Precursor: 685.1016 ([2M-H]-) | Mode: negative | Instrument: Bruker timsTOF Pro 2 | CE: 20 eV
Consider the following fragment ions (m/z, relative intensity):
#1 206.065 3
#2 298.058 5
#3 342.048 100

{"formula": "C14H17NO5S2", "fragments": "342.048 C14H16NO5S2-, 298.058 C13H16NO3S2-", "smiles": "O=C(O)C1CS(=O)(=O)CCN1C(=O)c1csc2c1CCCC2"}
